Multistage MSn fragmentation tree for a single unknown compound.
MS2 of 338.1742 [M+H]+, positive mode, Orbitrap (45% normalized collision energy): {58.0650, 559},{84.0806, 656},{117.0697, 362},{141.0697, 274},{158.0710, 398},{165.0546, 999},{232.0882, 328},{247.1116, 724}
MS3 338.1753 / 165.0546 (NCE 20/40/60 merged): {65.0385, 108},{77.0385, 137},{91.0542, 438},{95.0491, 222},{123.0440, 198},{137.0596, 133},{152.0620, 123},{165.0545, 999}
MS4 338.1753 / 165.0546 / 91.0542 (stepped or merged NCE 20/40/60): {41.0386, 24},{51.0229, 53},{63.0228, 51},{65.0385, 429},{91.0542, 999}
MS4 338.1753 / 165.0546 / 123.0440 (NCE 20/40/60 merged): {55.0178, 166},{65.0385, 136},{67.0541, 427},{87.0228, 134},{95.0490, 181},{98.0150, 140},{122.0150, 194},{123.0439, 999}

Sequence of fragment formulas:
C21H24NO3+, minus C12H15N gives C9H9O3+, minus C2H2O3 gives C7H7+
C21H24NO3+, minus C12H15N gives C9H9O3+, minus C2H2O gives C7H7O2+
formula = C21H23NO3
class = Organoheterocyclic compounds > Benzoxepines > Dibenzoxepines
name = Olopatadine
smiles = CN(C)CCC=C1c2ccccc2COc2ccc(CC(=O)O)cc21
